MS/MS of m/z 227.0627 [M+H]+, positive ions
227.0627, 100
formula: C10H8F2N2O2
rdbe: 7
instrument: Orbitrap ID-X
collision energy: 15% (normalized)
